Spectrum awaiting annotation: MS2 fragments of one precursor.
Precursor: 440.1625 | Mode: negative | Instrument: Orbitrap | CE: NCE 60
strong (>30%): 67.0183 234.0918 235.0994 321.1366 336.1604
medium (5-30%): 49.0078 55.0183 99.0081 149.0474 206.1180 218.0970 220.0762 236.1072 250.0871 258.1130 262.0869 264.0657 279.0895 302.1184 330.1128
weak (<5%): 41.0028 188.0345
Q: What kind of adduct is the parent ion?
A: [M+Cl]-
Q: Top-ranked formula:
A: C25H27NO4
Q: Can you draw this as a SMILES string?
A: CCCCOC(=O)C1=C(C)NC2=C(C(=O)CC(c3ccccc3)C2)C1c1ccco1
